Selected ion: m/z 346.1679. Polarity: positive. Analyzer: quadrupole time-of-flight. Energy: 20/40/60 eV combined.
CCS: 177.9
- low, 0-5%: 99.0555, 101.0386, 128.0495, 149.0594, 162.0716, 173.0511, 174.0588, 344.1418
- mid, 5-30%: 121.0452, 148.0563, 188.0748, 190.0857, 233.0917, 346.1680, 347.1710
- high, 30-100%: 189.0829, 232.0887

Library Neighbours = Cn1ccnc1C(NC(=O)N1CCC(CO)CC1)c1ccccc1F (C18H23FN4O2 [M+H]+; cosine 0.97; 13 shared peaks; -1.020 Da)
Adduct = [M+H]+
Formula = C17H20FN5O2
Fragments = 232.0887 C12H11FN3O+; 189.0829 C11H10FN2+; 188.0748 C11H9FN2+
Smiles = Cn1ccnc1C(NC(=O)N1CCNC(=O)CC1)c1cccc(F)c1
